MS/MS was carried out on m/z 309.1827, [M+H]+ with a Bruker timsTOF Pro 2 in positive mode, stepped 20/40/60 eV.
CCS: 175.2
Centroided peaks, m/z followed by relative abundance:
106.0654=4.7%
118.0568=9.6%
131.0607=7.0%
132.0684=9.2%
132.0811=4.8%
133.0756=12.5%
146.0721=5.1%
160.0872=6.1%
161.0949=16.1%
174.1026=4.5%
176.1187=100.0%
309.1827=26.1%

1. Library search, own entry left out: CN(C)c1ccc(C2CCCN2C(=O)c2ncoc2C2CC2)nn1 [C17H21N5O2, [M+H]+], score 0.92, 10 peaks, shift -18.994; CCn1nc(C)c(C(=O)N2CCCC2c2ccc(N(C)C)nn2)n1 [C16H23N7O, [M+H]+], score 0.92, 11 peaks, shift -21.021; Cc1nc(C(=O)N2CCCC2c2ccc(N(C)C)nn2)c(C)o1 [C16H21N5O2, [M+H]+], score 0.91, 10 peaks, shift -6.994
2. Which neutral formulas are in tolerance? C19H23F3 (+0.8 ppm), C17H20N6 (+1.6 ppm), C16H24N2O4 (+5.9 ppm), C12H26FN4O2P (-7.5 ppm); 22 CHNOPSFCl formulas within 10 ppm
3. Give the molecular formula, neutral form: C17H20N6
4. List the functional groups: nitrile; pyridine; pyrrolidine
5. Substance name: 2-{2-[6-(dimethylamino)pyridazin-3-yl]pyrrolidin-1-yl}-4-methylpyridine-3-carbonitrile
6. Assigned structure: Cc1ccnc(N2CCCC2c2ccc(N(C)C)nn2)c1C#N
